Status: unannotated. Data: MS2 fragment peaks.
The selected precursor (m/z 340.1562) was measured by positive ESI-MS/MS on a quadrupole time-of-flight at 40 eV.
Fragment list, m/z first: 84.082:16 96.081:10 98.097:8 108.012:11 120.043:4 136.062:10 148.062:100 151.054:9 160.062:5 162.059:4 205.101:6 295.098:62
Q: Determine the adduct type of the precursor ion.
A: [M+H]+
Q: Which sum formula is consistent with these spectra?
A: C13H21N7O2S
Q: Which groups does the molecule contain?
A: aniline nitrogen; sulfonamide; piperidine; imidazole; pyrimidine
Q: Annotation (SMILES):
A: CN(C)S(=O)(=O)N1CCCCC1CNc1ncnc2nc[nH]c12
Q: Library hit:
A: N,N-dimethyl-2-{[(7H-purin-6-yl)amino]methyl}piperidine-1-sulfonamide
